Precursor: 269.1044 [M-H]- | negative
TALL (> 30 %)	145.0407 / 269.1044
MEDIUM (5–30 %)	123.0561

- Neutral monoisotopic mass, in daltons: 270.1117
- Candidate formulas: C14H14N4O2 (0.0 ppm), C13H18O6 (+5.0 ppm), C7H19N4O5P (+8.8 ppm); 24 CHNOPSFCl formulas within 10 ppm
- Which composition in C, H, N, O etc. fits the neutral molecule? C14H14N4O2
- Anyone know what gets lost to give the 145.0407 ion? C6H8N2O
- Translate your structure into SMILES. Cn1ccc(C(=O)NCc2ccc3[nH]c(=O)[nH]c3c2)c1
- State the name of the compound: 1-methyl-N-[(2-oxo-2,3-dihydro-1H-1,3-benzodiazol-5-yl)methyl]-1H-pyrrole-3-carboxamide
- Instrument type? Bruker timsTOF Pro 2
- Energy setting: 20 eV
- CCS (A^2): 175.8
